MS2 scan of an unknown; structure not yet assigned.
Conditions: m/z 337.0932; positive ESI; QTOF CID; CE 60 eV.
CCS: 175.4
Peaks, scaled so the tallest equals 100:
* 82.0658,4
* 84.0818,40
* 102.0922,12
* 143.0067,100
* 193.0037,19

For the [M+H]+ case the neutral comes to 337.0932 - 1.0073 = 336.0859 Da.
How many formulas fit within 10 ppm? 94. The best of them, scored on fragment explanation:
C9H14ClFN8O3 -0.7 ppm, 100%
C9H13F5N4O4 +0.7 ppm, 100%
C10H17F4N2O4P -0.8 ppm, 100%
C14H16ClF3N2O2 +2.0 ppm, 100%
C11H13N8O3P +3.3 ppm, 100%
In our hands C14H16ClF3N2O2 and C9H13F5N4O4 covered the product ions equally; we went with C14H16ClF3N2O2 (+2.0 ppm, RDBE 6).
Consistent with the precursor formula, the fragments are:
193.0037 C8H5ClF3+, loss of C6H12N2O2
102.0922 C5H12NO+, loss of C9H5ClF3NO
84.0818 C5H10N+, loss of C9H7ClF3NO2
82.0658 C5H8N+, loss of C9H9ClF3NO2
Identified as O=C(NC(c1ccc(Cl)cc1)C(F)(F)F)N1CCCC1CO (molecular formula C14H16ClF3N2O2).
